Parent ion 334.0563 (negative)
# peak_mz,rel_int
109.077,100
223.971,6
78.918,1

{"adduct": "[M-H]-", "formula": "C15H18BrN3O", "fragments": "223.971 C9H7BrNO-, 109.077 C6H9N2-", "smiles": "Cc1nn(CCC(=O)Nc2ccc(Br)cc2)c(C)c1C", "name": "N-(4-bromophenyl)-3-(3,4,5-trimethyl-1H-pyrazol-1-yl)propanamide", "instrument": "Bruker timsTOF Pro 2", "collision_energy": "40 eV", "ccs": "178.1"}
